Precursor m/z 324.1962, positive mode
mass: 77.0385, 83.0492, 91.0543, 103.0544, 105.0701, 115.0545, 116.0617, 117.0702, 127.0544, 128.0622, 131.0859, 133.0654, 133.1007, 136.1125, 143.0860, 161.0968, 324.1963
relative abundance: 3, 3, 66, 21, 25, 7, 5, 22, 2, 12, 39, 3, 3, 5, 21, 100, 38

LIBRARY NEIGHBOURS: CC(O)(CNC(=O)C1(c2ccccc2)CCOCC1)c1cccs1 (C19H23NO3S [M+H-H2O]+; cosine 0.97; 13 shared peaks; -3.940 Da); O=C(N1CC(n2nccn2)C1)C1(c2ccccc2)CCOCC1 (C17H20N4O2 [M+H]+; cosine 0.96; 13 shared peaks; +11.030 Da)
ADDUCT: [M+H]+
CANDIDATE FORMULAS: C21H25NO2 (+1.2 ppm), C11H23F2N7O2 (+2.5 ppm), C14H30FN3S2 (+7.4 ppm), C10H25N7O5 (-8.6 ppm); 23 CHNOPSFCl formulas within 10 ppm
FORMULA: C21H25NO2
GROUPS: amide, benzene ring
SMILES: O=C(NCCCc1ccccc1)C1(c2ccccc2)CCOCC1
INSTRUMENT: Bruker timsTOF Pro 2
COLLISION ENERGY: stepped 20/40/60 eV
CCS: 171.8
